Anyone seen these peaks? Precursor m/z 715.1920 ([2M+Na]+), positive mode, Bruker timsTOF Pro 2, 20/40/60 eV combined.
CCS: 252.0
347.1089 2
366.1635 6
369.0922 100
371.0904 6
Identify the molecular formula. C14H22N2O4S2
